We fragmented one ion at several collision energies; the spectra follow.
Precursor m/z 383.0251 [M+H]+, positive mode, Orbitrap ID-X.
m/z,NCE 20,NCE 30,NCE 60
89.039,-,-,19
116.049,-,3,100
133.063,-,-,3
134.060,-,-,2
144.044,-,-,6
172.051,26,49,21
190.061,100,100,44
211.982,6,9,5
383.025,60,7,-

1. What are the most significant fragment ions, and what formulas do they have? 172.051 C9H6N3O+
2. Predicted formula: C16H11BrN6O
3. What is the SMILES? O=C(Nc1n[nH]c2cc(Br)ccc12)c1cc(-c2cccnc2)n[nH]1
